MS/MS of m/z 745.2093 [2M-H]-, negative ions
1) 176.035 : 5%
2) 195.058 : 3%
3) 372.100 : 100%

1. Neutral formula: C20H20ClNO4
2. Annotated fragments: 372.100 C20H19ClNO4-; 176.035 C9H6NO3-
3. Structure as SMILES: O=C(O)c1cccc(CNC(=O)C2(c3cccc(Cl)c3)CCOCC2)c1
4. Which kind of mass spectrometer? Bruker timsTOF Pro 2
5. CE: 40 eV
6. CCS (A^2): 267.0
